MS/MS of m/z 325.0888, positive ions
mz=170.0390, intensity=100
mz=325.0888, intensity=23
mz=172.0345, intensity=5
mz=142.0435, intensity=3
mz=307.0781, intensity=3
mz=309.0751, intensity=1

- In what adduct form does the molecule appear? [M+H]+
- So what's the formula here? C14H17ClN4OS
- RDBE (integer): 8
- Proposed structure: Cc1cc(C)c(NC(=O)CSc2nnc(C)n2C)c(Cl)c1
- Which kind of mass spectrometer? Bruker timsTOF Pro 2
- Energy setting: 20 eV
- CCS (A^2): 174.3
